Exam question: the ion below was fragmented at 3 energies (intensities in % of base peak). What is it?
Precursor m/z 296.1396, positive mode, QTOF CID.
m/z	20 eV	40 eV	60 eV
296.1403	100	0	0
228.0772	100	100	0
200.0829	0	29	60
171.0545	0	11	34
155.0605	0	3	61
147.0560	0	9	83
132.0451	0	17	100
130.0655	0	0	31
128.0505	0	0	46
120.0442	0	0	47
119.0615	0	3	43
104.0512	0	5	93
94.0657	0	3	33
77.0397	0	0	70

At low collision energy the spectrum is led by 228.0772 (C12H10N3O2+); at high energy, 132.0451 (C8H6NO+) takes over.
So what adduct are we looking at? [M+H]+
Fragmentation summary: 228.0772 C12H10N3O2+, 200.0829 C11H10N3O+, 171.0545 C10H7N2O+, 155.0605 C10H7N2+, 147.0560 C8H7N2O+, 132.0451 C8H6NO+, 130.0655 C9H8N+, 128.0505 C9H6N+
Which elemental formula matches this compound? C17H17N3O2
Annotated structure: N#CC1(C(=O)Nc2ccc3c(c2)CC(=O)N3)CC12CCCC2
Compound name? 1-cyano-N-(2-oxo-2,3-dihydro-1H-indol-5-yl)spiro[2.4]heptane-1-carboxamide
